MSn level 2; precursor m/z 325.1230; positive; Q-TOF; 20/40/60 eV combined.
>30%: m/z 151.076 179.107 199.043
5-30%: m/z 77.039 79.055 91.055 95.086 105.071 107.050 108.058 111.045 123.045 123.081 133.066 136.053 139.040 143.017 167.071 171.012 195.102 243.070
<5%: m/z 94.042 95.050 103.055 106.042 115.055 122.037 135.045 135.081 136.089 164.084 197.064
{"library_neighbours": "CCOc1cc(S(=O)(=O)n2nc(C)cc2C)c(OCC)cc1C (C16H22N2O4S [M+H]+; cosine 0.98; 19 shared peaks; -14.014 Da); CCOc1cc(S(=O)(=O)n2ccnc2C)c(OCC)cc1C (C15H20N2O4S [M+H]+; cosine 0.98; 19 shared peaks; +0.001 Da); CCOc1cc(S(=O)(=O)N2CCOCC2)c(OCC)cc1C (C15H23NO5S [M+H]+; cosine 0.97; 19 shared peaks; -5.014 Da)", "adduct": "[M+H]+", "formula": "C15H20N2O4S", "diagnostic_ions": "77.039 = phenyl", "groups": "benzene ring, pyrazole", "smiles": "CCOc1cc(S(=O)(=O)n2ccc(C)n2)c(OCC)cc1C"}
